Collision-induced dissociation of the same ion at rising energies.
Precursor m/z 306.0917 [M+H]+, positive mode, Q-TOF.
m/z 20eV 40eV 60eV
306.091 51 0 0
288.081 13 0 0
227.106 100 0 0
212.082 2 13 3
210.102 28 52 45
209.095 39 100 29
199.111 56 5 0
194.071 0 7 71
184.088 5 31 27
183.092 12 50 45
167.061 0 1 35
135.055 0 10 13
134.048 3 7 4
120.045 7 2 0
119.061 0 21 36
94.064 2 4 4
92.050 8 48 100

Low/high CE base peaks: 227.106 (C13H13N3O+) / 92.050 (C6H6N+).
Fragments	288.081 C14H14N3O2S+; 227.106 C13H13N3O+; 212.082 C12H10N3O+; 210.102 C13H12N3+; 209.095 C13H11N3+; 194.071 C12H8N3+; 184.088 C11H10N3+; 183.092 C12H11N2+
Formula	C14H15N3O3S
Smiles	Cc1cccc(C(=O)Nc2ccccc2NS(C)(=O)=O)n1
